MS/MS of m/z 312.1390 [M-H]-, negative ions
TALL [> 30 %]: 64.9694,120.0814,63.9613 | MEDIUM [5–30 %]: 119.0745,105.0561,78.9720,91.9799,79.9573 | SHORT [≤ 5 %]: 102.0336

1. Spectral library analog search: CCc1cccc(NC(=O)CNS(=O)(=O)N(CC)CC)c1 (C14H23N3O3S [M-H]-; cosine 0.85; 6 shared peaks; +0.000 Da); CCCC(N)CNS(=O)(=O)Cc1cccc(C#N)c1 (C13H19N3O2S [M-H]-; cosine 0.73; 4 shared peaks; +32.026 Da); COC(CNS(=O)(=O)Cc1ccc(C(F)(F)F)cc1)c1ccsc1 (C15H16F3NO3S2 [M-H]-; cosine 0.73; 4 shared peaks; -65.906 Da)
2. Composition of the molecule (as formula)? C14H23N3O3S
3. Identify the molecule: N-(3-ethylphenyl)-2-{[methyl(propan-2-yl)sulfamoyl]amino}acetamide
4. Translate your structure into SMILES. CCc1cccc(NC(=O)CNS(=O)(=O)N(C)C(C)C)c1
5. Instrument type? Bruker timsTOF Pro 2
6. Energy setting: 60 eV
7. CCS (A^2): 181.5
